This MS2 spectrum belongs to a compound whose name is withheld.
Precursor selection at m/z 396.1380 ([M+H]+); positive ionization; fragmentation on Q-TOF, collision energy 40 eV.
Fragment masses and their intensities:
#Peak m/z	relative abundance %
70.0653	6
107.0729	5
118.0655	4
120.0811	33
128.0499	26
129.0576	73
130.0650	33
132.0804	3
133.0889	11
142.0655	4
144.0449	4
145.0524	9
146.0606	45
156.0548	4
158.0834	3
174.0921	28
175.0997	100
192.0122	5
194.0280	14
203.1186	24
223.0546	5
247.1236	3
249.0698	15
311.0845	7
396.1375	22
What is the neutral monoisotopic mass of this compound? 395.1304. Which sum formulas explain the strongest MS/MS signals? 175.0997 C11H13NO+; 146.0606 C9H8NO+; 130.0650 C9H8N+; 129.0576 C9H7N+; 120.0811 C8H10N+. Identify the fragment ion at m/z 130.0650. C9H8N+. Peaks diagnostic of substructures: 70.0653 = pyrrolinium (proline/pyrrolidine immonium). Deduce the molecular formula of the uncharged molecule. C21H21N3O3S. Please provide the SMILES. Cc1cccc(N2CCC(N(C)S(=O)(=O)c3cccc4cnccc34)C2=O)c1.
